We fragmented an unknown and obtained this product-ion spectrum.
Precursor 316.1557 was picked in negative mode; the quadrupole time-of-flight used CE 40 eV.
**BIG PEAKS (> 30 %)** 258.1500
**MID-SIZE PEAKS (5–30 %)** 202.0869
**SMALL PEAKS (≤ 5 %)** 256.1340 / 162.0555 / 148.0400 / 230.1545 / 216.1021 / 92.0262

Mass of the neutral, [M-H]- basis: 316.1557 + 1.0073 = 317.1630 Da
Elemental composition C18H23NO4 (+0.8 ppm, RDBE 8), picked from 27 formulas within 10 ppm.
Working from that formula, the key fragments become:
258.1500 C16H20NO2-, loss of C2H2O2
256.1340 C16H18NO2-, loss of acetic acid (C2H4O2)
202.0869 C12H12NO2-, loss of C6H10O2
Explained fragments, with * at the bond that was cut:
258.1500 *Oc1cccc(C(=O)N2CCCC(CC=CC)C2)c1
256.1340 *Oc1cccc(C(=O)N2CCCC(CC=CC)C2)c1
202.0869 *Oc1cccc(C(=O)N2CCCC(*)C2)c1
Structure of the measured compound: 2-{3-[3-(but-2-en-1-yl)piperidine-1-carbonyl]phenoxy}acetic acid, C18H23NO4, N1(C(=O)c2cccc(OCC(=O)O)c2)CCCC(CC=CC)C1.
